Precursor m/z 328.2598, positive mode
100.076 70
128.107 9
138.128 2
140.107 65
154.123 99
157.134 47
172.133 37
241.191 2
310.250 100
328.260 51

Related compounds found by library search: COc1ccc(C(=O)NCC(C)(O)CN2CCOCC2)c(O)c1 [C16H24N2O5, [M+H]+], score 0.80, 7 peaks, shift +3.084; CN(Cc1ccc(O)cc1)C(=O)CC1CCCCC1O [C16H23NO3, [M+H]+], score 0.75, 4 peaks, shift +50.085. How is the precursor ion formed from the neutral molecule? [M+H]+. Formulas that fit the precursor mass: C17H33N3O3 (+1.0 ppm). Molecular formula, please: C17H33N3O3. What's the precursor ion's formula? C17H34N3O3+. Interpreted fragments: 310.250 C17H32N3O2+; 157.134 C8H17N2O+; 154.123 C9H16NO+; 140.107 C8H14NO+; 100.076 C5H10NO+. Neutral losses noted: H2O (water) to 310.250. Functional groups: amide; alcohol; tertiary amine; piperidine; morpholine. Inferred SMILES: CC(C)N1CCC(C(=O)NCC(C)(O)CN2CCOCC2)CC1. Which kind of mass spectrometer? Orbitrap ID-X. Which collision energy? NCE 30.
